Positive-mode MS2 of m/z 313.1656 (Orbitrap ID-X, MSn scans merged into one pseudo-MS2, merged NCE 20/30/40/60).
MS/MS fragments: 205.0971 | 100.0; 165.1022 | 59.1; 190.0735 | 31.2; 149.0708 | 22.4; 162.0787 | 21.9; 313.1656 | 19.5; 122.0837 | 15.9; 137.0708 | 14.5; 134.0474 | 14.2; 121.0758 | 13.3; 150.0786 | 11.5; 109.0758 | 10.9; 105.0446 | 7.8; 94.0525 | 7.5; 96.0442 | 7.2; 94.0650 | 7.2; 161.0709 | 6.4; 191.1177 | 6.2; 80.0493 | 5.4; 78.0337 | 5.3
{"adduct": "[M+H]+", "candidate_formulas": "C13H25FO7 (-0.3 ppm), C17H20N4O2 (-1.0 ppm), C14H24ClF3N2 (+1.0 ppm), C12H23F3N4S (-3.9 ppm), C10H17FN10O (+4.0 ppm); 17 CHNOPSFCl formulas within 5 ppm", "formula": "C17H20N4O2", "precursor_ion": "C17H21N4O2+", "groups": "amide; methoxy; pyridine; pyrazole", "smiles": "COc1cnc2c(c1)CCCN2C(=O)C1CC1c1ccnn1C"}
